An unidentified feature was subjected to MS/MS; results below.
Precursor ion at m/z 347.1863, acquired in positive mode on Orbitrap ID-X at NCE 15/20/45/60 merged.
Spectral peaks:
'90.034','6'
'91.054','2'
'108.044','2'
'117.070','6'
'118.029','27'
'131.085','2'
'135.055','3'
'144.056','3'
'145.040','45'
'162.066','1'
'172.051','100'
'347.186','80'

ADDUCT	[M+H]+
FORMULA	C21H22N4O
SMILES	c1cc(-n2cncn2)ccc1C(=O)N1CCC(C)(c2ccccc2)CC1
